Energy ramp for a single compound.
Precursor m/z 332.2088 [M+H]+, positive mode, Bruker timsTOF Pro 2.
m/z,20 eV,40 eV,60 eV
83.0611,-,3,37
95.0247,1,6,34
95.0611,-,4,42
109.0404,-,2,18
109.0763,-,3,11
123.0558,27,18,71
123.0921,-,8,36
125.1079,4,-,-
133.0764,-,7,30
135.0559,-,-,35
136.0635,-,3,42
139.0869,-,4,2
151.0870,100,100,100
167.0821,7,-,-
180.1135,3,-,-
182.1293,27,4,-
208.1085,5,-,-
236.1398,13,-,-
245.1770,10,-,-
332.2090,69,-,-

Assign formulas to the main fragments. 236.1398 C12H18N3O2+, 182.1293 C9H16N3O+, 151.0870 C8H11N2O+, 135.0559 C7H7N2O+, 133.0764 C8H9N2+, 123.0921 C7H11N2+, 123.0558 C6H7N2O+, 109.0763 C6H9N2+
What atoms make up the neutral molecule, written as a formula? C17H25N5O2
What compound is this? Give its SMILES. CCn1cc(C2CN(C(=O)c3c(C)n[nH]c3C(C)C)CCO2)cn1
